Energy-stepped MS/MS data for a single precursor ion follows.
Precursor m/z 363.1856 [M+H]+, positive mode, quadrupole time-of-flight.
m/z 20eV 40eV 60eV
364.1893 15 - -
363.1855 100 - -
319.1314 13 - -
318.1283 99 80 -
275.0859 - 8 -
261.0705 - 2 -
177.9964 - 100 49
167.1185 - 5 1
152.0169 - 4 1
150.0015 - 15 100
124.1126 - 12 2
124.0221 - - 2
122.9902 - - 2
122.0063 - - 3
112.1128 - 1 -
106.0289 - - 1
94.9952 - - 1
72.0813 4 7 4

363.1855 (C18H27N4O2S+) is most intense at low collision energy but is overtaken by 150.0015 (C7H4NOS+) at high collision energy.
{"fragments": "318.1283 C16H20N3O2S+; 177.9964 C8H4NO2S+; 150.0015 C7H4NOS+; 124.1126 C8H14N+", "formula": "C18H26N4O2S", "smiles": "CN(C)CCN1CCC(CNC(=O)c2cnc(-c3ccco3)s2)CC1"}
